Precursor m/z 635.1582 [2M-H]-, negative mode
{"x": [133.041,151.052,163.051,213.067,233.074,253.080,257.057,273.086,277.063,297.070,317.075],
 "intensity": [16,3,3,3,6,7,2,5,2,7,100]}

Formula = C13H13F3N2O4
Fragments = 317.075 C13H12F3N2O4-, 273.086 C12H12F3N2O2-, 213.067 C12H9N2O2-, 133.041 C7H5N2O-
Groups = carboxylic acid, amide, pyridine, pyrrolidine, trifluoromethyl
Smiles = Cc1cc(=O)[nH]cc1C(=O)N1CC(C(=O)O)C(C(F)(F)F)C1
Instrument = Bruker timsTOF Pro 2
Collision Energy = 40 eV
Ccs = 234.3
